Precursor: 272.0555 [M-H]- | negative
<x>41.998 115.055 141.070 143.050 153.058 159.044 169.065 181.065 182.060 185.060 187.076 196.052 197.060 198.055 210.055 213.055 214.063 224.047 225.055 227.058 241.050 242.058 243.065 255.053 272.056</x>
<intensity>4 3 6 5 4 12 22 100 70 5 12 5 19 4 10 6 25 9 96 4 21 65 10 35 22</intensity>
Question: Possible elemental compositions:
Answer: C9H11F4NO4 (+1.3 ppm), C14H11NO5 (-3.5 ppm), C10H7F4N5 (-3.6 ppm); 13 CHNOPSFCl formulas within 5 ppm
Question: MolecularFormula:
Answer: C14H11NO5
Question: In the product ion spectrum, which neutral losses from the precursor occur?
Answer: NO (nitric oxide) to 242.058
Question: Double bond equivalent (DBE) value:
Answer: 10
Question: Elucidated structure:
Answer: O=C(c1ccc(C)cc1)c1cc(O)c(O)c([N+](=O)[O-])c1
Question: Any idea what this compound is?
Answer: Tolcapone
Question: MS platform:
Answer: Orbitrap ID-X
Question: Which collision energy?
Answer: NCE 45%
